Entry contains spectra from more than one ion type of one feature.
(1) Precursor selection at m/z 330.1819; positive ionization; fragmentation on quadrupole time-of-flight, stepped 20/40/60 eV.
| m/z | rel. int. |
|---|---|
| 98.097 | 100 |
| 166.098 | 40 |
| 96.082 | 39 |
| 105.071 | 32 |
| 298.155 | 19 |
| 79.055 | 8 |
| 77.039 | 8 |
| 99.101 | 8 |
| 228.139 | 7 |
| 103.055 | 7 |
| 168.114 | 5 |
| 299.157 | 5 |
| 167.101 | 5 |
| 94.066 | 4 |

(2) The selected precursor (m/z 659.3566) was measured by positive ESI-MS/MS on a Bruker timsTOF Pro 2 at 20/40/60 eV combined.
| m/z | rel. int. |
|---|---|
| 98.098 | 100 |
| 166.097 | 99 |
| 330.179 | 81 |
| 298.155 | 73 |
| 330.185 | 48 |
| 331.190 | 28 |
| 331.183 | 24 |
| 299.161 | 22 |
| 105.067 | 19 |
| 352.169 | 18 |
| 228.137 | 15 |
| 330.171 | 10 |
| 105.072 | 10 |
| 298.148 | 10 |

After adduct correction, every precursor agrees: 329.1746 from 330.1819 as [M+H]+, 329.1747 from 659.3566 as [2M+H]+.
Candidate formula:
C18H23N3O3
Main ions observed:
from the [M+H]+ precursor, 298.155 C17H20N3O2+; 166.098 C8H12N3O+; 105.071 C8H9+; 98.097 C6H12N+; 96.082 C6H10N+
In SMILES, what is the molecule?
COCc1cccc(CC(=O)N2CCCCCC2c2ncon2)c1
